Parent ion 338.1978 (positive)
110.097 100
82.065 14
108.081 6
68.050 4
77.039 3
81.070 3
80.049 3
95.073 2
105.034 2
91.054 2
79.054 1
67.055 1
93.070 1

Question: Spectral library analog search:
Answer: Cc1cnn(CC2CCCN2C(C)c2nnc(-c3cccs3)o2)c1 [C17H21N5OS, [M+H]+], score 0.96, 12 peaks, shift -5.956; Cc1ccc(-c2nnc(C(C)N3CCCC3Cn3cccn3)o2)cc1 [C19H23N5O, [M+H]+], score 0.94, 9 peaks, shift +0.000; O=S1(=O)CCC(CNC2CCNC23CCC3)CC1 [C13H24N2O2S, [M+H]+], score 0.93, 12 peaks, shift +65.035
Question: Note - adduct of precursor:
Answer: [M+H]+
Question: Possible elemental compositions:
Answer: C19H23N5O (+0.8 ppm), C15H28FNO6 (+1.4 ppm), C14H29FN3O3P (-7.5 ppm), C12H28N5O4P (+7.8 ppm); 23 CHNOPSFCl formulas within 10 ppm
Question: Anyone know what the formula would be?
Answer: C19H23N5O
Question: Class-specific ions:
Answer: 77.039 = phenyl
Question: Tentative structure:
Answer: Cc1cnn(CC2CCCN2C(C)c2nnc(-c3ccccc3)o2)c1
Question: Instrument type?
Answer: Bruker timsTOF Pro 2
Question: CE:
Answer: 60 eV
Question: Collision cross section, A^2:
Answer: 183.4
